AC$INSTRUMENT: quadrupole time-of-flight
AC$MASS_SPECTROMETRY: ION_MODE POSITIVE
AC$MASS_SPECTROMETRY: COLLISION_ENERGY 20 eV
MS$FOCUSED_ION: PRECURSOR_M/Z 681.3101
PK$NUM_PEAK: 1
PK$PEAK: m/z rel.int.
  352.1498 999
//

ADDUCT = [2M+Na]+
FORMULA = C15H19N7O2
FRAGMENTS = 352.1498 C15H19N7NaO2+
